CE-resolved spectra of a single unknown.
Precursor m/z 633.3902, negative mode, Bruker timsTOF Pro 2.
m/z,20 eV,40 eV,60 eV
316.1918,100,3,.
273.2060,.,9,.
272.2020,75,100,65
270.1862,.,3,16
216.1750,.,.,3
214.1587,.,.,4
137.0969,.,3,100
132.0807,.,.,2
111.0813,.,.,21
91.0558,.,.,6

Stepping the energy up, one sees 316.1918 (C19H26NO3-) lose its lead to 137.0969 (C9H13O-).
So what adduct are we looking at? [2M-H]-. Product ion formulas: 316.1918 C19H26NO3-; 272.2020 C18H26NO-; 270.1862 C18H24NO-; 137.0969 C9H13O-; 111.0813 C7H11O-. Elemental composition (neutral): C19H27NO3. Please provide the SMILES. Cc1ccccc1C(C(=O)O)N1CCC(O)C(C2CCCC2)C1.
